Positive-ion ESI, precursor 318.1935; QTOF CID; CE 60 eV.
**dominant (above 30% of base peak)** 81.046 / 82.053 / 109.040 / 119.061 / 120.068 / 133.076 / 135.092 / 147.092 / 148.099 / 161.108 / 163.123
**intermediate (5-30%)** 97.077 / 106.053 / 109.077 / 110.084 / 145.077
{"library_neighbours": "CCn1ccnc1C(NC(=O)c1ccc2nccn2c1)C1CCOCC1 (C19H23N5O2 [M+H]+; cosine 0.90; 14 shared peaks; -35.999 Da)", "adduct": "[M+H]+", "neutral_mass": "317.1852", "candidate_formulas": "C13H24FN5O3 (-0.3 ppm), C8H25ClFN9O (+2.4 ppm), C16H23N5O2 (+3.3 ppm); 16 CHNOPSFCl formulas within 10 ppm", "formula": "C16H23N5O2", "fragments": "163.123 C10H15N2+, 161.108 C10H13N2+, 147.092 C9H11N2+, 135.092 C8H11N2+, 133.076 C8H9N2+, 120.068 C7H8N2+, 109.040 C5H5N2O+, 82.053 C4H6N2+", "smiles": "CCn1ccnc1C(NC(=O)c1cn[nH]c1C)C1CCOCC1", "name": "N-[(1-ethyl-1H-imidazol-2-yl)(oxan-4-yl)methyl]-5-methyl-1H-pyrazole-4-carboxamide"}
